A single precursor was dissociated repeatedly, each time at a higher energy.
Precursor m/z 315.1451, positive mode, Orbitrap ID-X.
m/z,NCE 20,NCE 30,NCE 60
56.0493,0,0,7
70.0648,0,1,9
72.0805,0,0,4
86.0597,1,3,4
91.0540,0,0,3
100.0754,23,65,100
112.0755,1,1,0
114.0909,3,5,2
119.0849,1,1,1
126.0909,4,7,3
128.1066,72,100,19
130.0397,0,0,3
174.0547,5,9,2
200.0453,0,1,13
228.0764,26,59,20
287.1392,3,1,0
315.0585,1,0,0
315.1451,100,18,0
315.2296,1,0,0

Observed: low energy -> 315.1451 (C16H19N4O3+) base peak; high energy -> 100.0754 (C5H10NO+) base peak.
adduct: [M+H]+
fragments: 228.0764 C12H10N3O2+, 200.0453 C10H6N3O2+, 128.1066 C7H14NO+, 100.0754 C5H10NO+
formula: C16H18N4O3
class: Coumarins and derivatives
smiles: C1COCCN1CCCn1nnc2c(=O)oc3ccccc3c21
name: 1-[3-(4-morpholinyl)propyl]chromeno[3,4-d][1,2,3]triazol-4(1H)-one
